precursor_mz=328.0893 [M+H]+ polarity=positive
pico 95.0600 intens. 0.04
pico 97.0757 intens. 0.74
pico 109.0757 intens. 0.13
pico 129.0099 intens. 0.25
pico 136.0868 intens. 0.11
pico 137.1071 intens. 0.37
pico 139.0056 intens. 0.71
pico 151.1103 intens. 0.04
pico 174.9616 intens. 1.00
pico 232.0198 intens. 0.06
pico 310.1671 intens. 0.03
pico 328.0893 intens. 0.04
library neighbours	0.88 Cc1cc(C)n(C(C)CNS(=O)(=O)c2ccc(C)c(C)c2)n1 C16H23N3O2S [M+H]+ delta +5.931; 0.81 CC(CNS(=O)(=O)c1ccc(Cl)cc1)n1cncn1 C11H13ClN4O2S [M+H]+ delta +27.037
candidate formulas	C8H13F3N7O2P (-0.1 ppm), C10H19FN3O4PS (+0.7 ppm), C14H18ClN3O2S (+3.7 ppm); 37 CHNOPSFCl formulas within 5 ppm
formula	C14H18ClN3O2S
rdbe	7
smiles	Cc1cc(C)n(CC(C)NS(=O)(=O)c2ccc(Cl)cc2)n1
name	4-chloro-N-[2-(3,5-dimethyl-1H-pyrazol-1-yl)-1-methylethyl]benzenesulfonamide
instrument	Orbitrap ID-X
collision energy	45% (normalized)
